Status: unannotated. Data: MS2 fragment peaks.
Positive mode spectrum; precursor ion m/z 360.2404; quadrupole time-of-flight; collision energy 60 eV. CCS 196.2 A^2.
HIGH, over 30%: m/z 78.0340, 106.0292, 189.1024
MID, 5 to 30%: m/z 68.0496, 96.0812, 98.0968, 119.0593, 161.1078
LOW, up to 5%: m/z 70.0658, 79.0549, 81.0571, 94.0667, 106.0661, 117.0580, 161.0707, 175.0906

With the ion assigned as [M+H]+, the free molecule has mass 360.2404 - 1.0073 = 359.2331.
18 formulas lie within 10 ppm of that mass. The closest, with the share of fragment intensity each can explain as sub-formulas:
C19H29N5O2 +2.8 ppm, 100%
C14H30ClN9 +5.2 ppm, 93%
C14H27F2N9 -7.3 ppm, 100%
In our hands C19H29N5O2 and C14H27F2N9 covered the product ions equally; we went with C19H29N5O2 (+2.8 ppm, RDBE 8).
Observed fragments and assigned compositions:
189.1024 C11H13N2O+, loss of C8H17N3O
161.1078 C10H13N2+, loss of C9H17N3O2
106.0292 C6H4NO+, loss of C13H26N4O
98.0968 C6H12N+, loss of C13H18N4O2
96.0812 C6H10N+, loss of C13H20N4O2
78.0340 C5H4N+, loss of C14H26N4O2
68.0496 C4H6N+, loss of C15H24N4O2
Cleavage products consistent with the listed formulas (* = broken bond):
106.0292 *C(=O)c1ccncc1
98.0968 *CN1CCC(*)CC1
96.0812 *CN1CCC(*)CC1
78.0340 *c1ccncc1
We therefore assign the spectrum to CN1CCN(C(=O)CN2CCC(N(C)C(=O)c3ccncc3)CC2)CC1, a compound of formula C19H29N5O2.
